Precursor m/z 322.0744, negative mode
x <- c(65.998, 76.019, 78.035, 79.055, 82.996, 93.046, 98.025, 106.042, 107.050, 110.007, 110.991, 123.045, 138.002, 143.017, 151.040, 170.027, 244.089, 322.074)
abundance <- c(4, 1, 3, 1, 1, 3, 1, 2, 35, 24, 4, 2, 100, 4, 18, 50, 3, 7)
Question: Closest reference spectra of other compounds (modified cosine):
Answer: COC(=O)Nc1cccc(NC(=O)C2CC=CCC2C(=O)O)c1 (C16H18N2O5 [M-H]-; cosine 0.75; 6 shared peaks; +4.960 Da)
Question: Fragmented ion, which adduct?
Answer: [M-H]-
Question: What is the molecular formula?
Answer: C15H17NO5S
Question: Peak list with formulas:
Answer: 170.027 C7H8NO2S-; 151.040 C8H7O3-; 143.017 C6H7O2S-; 138.002 C6H4NOS-; 110.991 C5H3OS-; 110.007 C5H4NS-; 107.050 C7H7O-; 65.998 C3NO-
Question: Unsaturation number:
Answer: 8
Question: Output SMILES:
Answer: COC(=O)c1cc(C)sc1NC(=O)C1CC=CCC1C(=O)O
Question: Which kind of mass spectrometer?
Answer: Orbitrap ID-X, MSn scans merged into one pseudo-MS2
Question: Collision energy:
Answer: merged NCE 15/20/30/40/60
